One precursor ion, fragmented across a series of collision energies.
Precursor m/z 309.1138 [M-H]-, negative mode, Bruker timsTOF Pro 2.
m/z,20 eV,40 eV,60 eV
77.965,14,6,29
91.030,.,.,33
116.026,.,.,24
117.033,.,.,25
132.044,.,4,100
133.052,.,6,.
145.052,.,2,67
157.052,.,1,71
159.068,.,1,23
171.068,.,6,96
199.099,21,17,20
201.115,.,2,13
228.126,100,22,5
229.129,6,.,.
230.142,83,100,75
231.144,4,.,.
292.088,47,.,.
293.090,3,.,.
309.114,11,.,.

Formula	C12H18N6O2S
Smiles	C1CCN(c2ncnc3[nH]ccc23)CC1CNS(N)(=O)=O
